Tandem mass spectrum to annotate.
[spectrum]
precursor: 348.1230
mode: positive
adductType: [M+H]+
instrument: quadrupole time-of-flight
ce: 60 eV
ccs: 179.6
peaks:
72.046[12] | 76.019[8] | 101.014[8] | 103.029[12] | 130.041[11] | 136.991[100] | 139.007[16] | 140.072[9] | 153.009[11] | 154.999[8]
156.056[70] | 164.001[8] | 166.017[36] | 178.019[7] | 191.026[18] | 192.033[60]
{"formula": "C16H18ClN5O2", "rdbe": "10", "groups": "amide; lactam; aniline nitrogen; nitrile; pyridine; aryl chloride", "smiles": "CN(C)C(=O)C1CC(=O)N(C2CN(c3nccc(C#N)c3Cl)C2)C1", "name": "1-[1-(3-chloro-4-cyanopyridin-2-yl)azetidin-3-yl]-N,N-dimethyl-5-oxopyrrolidine-3-carboxamide"}
